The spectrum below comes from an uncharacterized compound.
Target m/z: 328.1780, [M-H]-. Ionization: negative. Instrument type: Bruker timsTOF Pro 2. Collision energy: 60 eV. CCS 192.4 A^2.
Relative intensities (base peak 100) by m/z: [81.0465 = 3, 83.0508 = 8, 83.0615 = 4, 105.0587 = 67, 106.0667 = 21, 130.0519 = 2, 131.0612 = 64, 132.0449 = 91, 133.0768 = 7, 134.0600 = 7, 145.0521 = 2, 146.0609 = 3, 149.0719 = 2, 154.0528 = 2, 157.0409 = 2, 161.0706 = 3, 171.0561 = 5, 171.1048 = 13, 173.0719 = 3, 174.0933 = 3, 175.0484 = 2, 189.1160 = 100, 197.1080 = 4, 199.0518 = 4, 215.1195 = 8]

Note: [M-H]- assumed; M = 328.1780 + 1.0073 = 329.1853 Da.
Searched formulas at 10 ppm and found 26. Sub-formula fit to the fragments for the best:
C17H23N5O2 +0.3 ppm, 100%
C12H24ClN9 +2.9 ppm, 97%
C14H24FN5O3 -3.2 ppm, 96%
Top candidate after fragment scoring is C17H23N5O2 at +0.3 ppm with RDBE 9.
Interpreting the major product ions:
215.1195 C13H15N2O-, loss of C4H7N3O
189.1160 C10H13N4-, loss of C7H9NO2
171.1048 C12H13N-, loss of C5H9N4O2
132.0449 C8H6NO-, loss of C9H16N4O
131.0612 C8H7N2-, loss of C9H15N3O2
106.0667 C7H8N-, loss of C10H14N4O2
105.0587 C7H7N-, loss of C10H15N4O2
Fragment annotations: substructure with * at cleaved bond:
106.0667 *Nc1ccc(*)cc1C
105.0587 *Nc1ccc(*)cc1C
Answer: 3-methyl-N-[(1-methyl-1H-1,2,3-triazol-5-yl)methyl]-4-(3-methylbutanamido)benzamide; C17H23N5O2; Cc1cc(C(=O)NCc2cnnn2C)ccc1NC(=O)CC(C)C
